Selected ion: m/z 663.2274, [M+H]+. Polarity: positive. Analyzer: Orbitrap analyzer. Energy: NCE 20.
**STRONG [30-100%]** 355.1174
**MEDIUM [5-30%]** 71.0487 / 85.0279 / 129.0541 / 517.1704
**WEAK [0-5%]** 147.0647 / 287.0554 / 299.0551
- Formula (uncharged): C32H38O15
- Major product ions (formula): 517.1704 C26H29O11+; 355.1174 C20H19O6+; 129.0541 C6H9O3+; 85.0279 C4H5O2+; 71.0487 C4H7O+
- Identify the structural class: Flavonoids
- Classify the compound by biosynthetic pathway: Shikimates and Phenylpropanoids > Flavonoids
- SMILES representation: CC(C)=CCc1c(OC2OC(CO)C(O)C(O)C2O)cc(O)c2c(=O)c(OC3OC(C)C(O)C(O)C3O)c(-c3ccc(O)cc3)oc12
- Name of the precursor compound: Epimedoside A
- Most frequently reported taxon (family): Berberidaceae
